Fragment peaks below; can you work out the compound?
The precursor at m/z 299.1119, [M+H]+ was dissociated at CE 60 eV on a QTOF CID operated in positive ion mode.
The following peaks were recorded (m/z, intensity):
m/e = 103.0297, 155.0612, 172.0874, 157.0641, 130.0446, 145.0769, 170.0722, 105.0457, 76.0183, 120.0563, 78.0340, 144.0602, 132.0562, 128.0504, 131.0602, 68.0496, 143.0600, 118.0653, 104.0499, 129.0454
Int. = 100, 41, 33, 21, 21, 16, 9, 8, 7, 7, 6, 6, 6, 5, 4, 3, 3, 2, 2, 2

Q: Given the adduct [M+H]+, what is the neutral mass? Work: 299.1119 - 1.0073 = 298.1046 Da.
Of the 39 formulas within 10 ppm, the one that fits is C13H13F3N4O (+1.6 ppm, RDBE 8).
Interpretation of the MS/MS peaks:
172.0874 C10H10N3+, loss of C3H4F3NO
155.0612 C7H8FN2O+, loss of C6H6F2N2
144.0602 C7H8F2N+, loss of C6H6FN3O
132.0562 C7H6N3+, loss of C6H8F3NO
131.0602 C8H7N2+, loss of C5H7F3N2O
130.0446 C6H6F2N+, loss of C7H8FN3O
128.0504 C6H7FNO+, loss of C7H7F2N3
78.0340 C5H4N+, loss of C8H10F3N3O
76.0183 C5H2N+, loss of C8H12F3N3O
Substructures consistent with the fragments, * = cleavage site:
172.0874 *C1CCCN1c1ncccc1C#N
132.0562 *CN(*)c1ncccc1C#N
78.0340 *c1cccnc1*
76.0183 *c1cccnc1*
Taken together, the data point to N#Cc1cccnc1N1CCCC1C(=O)NCC(F)(F)F (C13H13F3N4O).
